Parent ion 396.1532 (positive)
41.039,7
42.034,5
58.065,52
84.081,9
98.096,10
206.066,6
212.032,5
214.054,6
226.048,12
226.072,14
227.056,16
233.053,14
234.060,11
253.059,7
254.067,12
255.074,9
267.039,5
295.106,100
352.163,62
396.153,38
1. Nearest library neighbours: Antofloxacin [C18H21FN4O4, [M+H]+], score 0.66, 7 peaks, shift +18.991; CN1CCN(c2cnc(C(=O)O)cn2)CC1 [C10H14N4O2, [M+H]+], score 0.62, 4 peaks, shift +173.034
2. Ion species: [M+H]+
3. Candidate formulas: C19H20F3N3O3 (+0.6 ppm), C15H30N3O3PS2 (-1.8 ppm), C14H21ClF3N7O (+2.8 ppm), C13H25N5O7S (-3.9 ppm); 62 CHNOPSFCl formulas within 5 ppm
4. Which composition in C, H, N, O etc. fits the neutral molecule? C19H20F3N3O3
5. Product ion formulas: 352.163 C18H21F3N3O+; 295.106 C15H14F3N2O+; 227.056 C11H8F3NO+; 226.072 C11H9F3N2+; 58.065 C3H8N+
6. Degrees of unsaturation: 10
7. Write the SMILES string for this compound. CC1CN(c2c(F)c(F)c3c(=O)c(C(=O)O)cn(C4CC4)c3c2F)CC(C)N1
8. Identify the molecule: Orbifloxacin
9. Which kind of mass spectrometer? Orbitrap ID-X
10. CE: stepped or merged NCE 20/30/60
